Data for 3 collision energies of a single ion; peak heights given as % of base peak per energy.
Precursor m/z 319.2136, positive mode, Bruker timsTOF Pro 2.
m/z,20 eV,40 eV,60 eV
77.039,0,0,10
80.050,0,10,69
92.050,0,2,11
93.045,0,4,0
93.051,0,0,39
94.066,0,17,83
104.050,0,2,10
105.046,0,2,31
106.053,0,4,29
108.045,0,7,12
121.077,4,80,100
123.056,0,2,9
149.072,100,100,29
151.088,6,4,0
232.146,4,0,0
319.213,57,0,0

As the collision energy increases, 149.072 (C8H9N2O+) gives way to 121.077 (C7H9N2+) as the dominant ion.
Q: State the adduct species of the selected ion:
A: [M+H]+
Q: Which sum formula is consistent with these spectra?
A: C17H26N4O2
Q: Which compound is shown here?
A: 4-[(2R,3R)-1-(3-cyclopropyl-1-methyl-1H-pyrazole-4-carbonyl)-2-methylpyrrolidin-3-yl]morpholine
Q: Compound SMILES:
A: CC1C(N2CCOCC2)CCN1C(=O)c1cn(C)nc1C1CC1
